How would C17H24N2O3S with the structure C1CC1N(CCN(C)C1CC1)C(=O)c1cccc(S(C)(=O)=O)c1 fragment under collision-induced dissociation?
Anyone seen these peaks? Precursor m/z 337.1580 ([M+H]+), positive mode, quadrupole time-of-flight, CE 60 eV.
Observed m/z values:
Major [over 30%] at m/z 118.0654 155.0167 183.0127 187.0990.
Moderate [5 to 30%] at m/z 115.0550 117.0575 147.0683 157.0888.
